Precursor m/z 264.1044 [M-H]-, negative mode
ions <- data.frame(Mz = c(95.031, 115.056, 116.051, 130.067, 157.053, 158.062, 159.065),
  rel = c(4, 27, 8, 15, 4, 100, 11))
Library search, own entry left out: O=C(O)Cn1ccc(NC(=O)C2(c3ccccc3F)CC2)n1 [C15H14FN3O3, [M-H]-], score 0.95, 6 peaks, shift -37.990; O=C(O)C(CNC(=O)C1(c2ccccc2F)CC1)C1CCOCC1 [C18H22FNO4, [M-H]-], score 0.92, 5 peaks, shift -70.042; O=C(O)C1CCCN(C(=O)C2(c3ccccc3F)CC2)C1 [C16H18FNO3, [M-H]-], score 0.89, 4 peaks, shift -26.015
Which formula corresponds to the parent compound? C14H16FNO3
Peak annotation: 158.062 C10H8NO-; 157.053 C10H7NO-; 115.056 C9H7-; 95.031 C6H4F-
Predicted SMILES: O=C(O)CCCNC(=O)C1(c2ccccc2F)CC1
Instrument: Bruker timsTOF Pro 2
Which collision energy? 40 eV
Collision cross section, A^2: 162.3
